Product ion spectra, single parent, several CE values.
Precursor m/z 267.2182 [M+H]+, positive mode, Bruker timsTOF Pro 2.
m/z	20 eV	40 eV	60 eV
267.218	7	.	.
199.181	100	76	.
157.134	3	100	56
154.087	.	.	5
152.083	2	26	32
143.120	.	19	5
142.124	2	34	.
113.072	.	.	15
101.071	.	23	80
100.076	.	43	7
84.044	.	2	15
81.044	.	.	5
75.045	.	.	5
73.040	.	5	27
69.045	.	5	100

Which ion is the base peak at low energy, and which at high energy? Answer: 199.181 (C11H23N2O+) and 69.045 (C3H5N2+), respectively.
{"formula": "C14H26N4O", "smiles": "CC(C)CN(C(=O)NCCCn1ccnc1)C(C)C"}
